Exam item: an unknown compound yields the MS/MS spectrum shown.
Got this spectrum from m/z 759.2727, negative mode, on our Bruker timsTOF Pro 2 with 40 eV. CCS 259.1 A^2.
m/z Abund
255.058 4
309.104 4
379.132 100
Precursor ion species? [2M-H]-. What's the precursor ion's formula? C38H33F2N12O4-. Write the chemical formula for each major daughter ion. 379.132 C19H16FN6O2-, 309.104 C18H14FN2O2-, 255.058 C14H8FN2O2-. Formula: C19H17FN6O2. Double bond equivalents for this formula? 14. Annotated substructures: amide, benzene ring, aryl fluoride. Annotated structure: CCCC(NC(=O)c1ccc2noc(-c3ccc(F)cc3)c2c1)c1nnn[nH]1.
